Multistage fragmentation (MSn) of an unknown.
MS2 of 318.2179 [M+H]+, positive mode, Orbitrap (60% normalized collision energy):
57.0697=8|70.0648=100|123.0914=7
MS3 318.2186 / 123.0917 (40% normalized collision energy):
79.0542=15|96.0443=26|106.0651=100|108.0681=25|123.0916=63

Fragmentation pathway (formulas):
C18H28N3O2+, minus C11H17NO2 gives C7H11N2+
1. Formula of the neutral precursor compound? C18H27N3O2
2. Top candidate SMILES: CCc1cccnc1NC(=O)C1CCCN1C(=O)CC(C)(C)C
